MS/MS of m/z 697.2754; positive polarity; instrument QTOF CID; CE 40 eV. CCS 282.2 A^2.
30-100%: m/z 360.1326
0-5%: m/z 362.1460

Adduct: [2M+Na]+
Formula: C19H19N3O3
Rdbe: 12
